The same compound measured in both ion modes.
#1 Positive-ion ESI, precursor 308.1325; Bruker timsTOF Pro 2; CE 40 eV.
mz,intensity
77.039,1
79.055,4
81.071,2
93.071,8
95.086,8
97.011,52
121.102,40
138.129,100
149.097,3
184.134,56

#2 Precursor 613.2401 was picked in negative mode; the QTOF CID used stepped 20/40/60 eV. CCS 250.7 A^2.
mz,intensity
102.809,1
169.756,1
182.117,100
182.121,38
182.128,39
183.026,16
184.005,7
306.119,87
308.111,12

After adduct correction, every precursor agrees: 307.1252 from 308.1325 as [M+H]+; 307.1237 from 613.2401 as [2M-H]-.
formula	C16H21NO3S
fragments	from the [M+H]+ precursor, 184.134 C10H18NO2+; 138.129 C9H16N+; 121.102 C9H13+; 97.011 C5H5S+; 93.071 C7H9+
smiles	O=C(O)C1CCC2CCCCC2N1C(=O)Cc1ccsc1
